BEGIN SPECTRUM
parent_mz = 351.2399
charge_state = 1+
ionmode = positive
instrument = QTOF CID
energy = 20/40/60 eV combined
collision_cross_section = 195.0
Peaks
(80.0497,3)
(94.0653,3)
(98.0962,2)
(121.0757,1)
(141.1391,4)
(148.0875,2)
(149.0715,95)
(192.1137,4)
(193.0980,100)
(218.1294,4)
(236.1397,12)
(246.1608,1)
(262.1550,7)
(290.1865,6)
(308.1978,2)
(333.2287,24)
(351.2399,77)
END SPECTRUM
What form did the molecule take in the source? [M+H]+
Neutral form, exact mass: 350.2318
What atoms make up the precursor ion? C18H31N4O3+
Annotated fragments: 333.2287 C18H29N4O2+; 262.1550 C14H20N3O2+; 236.1397 C12H18N3O2+; 193.0980 C10H13N2O2+; 149.0715 C8H9N2O+
Formula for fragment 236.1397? C12H18N3O2+
Loss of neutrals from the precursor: H2O (water) to 333.2287
Formula: C18H30N4O3
Total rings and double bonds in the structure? 6
Contained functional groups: amide; alcohol; tertiary amine; piperazine; pyrazole
Which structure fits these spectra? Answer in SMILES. CC1Cc2c(C(=O)N3CCN(CC(C)(C)O)CC3)nn(C)c2C(C)O1
